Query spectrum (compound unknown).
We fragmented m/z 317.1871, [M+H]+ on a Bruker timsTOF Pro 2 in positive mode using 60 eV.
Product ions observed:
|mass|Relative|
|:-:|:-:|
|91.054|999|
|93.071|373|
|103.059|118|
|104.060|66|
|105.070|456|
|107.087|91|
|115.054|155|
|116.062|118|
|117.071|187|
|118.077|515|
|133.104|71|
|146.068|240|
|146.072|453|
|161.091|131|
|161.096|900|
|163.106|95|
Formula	C18H24N2O3
Smiles	O=C(CNC(=O)c1ccc(C(C)(C)C)cc1)NC(CO)CC#C
